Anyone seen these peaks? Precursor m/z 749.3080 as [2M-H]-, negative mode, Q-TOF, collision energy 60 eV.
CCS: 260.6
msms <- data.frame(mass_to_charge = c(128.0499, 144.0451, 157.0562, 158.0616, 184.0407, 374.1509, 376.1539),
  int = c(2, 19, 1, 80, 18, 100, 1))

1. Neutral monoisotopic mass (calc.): 375.1583
2. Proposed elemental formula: C22H21N3O3
3. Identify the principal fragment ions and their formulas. 374.1509 C22H20N3O3-; 184.0407 C11H6NO2-; 158.0616 C10H8NO-; 144.0451 C9H6NO-
4. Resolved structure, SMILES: O=C(Cn1ccc(=O)c2ccccc21)Nc1cccc(CN2CCCC2=O)c1
